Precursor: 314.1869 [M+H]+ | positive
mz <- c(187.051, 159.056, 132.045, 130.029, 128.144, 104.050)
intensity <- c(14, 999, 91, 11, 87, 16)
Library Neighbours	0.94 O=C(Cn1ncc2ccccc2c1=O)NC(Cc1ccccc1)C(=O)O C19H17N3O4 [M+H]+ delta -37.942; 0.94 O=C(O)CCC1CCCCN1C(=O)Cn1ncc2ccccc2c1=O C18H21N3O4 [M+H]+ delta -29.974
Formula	C18H23N3O2
Smiles	CCC1CCCN(C(=O)Cn2ncc3ccccc3c2=O)CC1
Instrument	Bruker timsTOF Pro 2
Collision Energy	40 eV
Ccs	172.2
